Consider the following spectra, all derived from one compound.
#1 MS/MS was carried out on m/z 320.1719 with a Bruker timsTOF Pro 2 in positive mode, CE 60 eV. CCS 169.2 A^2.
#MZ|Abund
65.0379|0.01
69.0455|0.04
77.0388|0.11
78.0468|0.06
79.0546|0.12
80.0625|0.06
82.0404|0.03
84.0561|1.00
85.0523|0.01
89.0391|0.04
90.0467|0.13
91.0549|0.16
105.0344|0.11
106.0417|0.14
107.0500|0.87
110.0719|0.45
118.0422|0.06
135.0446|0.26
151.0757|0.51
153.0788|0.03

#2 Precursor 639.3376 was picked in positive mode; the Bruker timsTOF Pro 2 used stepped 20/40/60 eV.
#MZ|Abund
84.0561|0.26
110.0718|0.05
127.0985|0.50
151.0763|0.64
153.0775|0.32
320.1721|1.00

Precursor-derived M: 319.1646 from 320.1719 as [M+H]+; 319.1652 from 639.3376 as [2M+H]+.
1. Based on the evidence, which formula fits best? C15H21N5O3
2. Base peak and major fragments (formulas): from the [2M+H]+ precursor, 320.1721 C15H22N5O3+; 153.0775 C6H9N4O+; 151.0763 C9H11O2+; 127.0985 C5H11N4+; 84.0561 C3H6N3+
3. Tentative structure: COc1ccc(CNC(=O)NC(C)c2nncn2C)cc1OC
